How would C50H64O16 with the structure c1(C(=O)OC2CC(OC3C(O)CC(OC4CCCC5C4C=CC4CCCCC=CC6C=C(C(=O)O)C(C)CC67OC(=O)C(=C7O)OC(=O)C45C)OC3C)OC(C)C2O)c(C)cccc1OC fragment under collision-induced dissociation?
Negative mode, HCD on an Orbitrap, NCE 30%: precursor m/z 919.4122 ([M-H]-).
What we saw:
strong (>30%): 151.040 165.056 [C9H9O3-]
medium (5-30%): 107.050 121.066 [C8H9O-] 665.374
